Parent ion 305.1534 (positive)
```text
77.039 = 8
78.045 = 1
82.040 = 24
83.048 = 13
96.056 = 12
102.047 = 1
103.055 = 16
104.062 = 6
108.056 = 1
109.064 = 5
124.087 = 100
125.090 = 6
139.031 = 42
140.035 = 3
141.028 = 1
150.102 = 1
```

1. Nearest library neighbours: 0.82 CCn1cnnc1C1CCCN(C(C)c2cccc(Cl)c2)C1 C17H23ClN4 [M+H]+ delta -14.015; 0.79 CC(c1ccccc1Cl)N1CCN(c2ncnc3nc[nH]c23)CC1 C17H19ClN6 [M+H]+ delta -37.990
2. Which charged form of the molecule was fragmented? [M+H]+
3. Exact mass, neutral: 304.1455
4. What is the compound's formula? C16H21ClN4
5. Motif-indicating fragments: 77.039 = phenyl
6. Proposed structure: Cc1ccc(CNC(C)c2nnc3n2CCCC3)cc1Cl
7. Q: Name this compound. [(3-chloro-4-methylphenyl)methyl](1-{5H,6H,7H,8H-[1,2,4]triazolo[4,3-a]pyridin-3-yl}ethyl)amine
8. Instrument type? Bruker timsTOF Pro 2
9. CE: 60 eV
10. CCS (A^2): 163.2
